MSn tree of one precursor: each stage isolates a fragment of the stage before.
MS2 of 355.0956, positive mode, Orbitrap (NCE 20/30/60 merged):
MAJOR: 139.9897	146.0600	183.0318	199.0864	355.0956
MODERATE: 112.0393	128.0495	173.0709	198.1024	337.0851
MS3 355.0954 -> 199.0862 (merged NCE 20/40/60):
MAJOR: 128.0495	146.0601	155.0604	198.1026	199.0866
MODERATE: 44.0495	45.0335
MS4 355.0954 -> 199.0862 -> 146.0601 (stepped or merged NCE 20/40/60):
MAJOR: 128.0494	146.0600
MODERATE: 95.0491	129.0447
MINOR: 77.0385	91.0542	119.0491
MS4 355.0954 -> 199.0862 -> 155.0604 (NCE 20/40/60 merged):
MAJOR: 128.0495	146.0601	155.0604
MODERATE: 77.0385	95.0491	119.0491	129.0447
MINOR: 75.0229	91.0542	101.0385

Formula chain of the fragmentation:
C18H16ClN4O2+ -(C6H5ClN2O)-> C12H11N2O+ -(C3H3N)-> C9H8NO+
C18H16ClN4O2+ -(C6H5ClN2O)-> C12H11N2O+ -(C2H4O)-> C10H7N2+
adduct: [M+H]+
formula: C18H15ClN4O2
smiles: O=C(NCCNC(=O)c1cccnc1Cl)c1ccc2ccccc2n1
